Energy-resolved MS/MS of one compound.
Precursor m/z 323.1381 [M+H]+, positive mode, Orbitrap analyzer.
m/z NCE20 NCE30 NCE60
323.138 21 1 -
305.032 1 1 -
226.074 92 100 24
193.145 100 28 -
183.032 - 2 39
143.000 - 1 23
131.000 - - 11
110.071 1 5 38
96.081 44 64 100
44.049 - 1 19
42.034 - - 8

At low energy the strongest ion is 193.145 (C10H17N4+), but at high energy 96.081 (C6H10N+) outgrows it.
Formula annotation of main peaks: 226.074 C10H13ClN3O+; 193.145 C10H17N4+; 183.032 C8H8ClN2O+; 143.000 C5H4ClN2O+; 131.000 C4H4ClN2O+; 110.071 C5H8N3+; 96.081 C6H10N+; 44.049 C2H6N+. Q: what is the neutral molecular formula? C14H19ClN6O. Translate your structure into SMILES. Cc1nnc(CN2CCC(Oc3ncc(Cl)cn3)CC2)n1C.
